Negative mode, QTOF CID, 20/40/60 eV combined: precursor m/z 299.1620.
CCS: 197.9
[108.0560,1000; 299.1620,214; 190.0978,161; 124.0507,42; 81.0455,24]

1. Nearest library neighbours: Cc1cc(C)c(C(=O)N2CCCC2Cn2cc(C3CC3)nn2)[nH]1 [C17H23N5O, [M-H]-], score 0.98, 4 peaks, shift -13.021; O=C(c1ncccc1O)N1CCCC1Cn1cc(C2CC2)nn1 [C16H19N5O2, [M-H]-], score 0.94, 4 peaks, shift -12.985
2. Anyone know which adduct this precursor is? [M-H]-
3. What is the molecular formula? C15H20N6O
4. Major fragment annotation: 190.0978 C10H12N3O-, 124.0507 C5H6N3O-, 108.0560 C5H6N3-
5. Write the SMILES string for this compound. Cc1cc(C(=O)N2CCCC2Cn2cc(C3CC3)nn2)[nH]n1
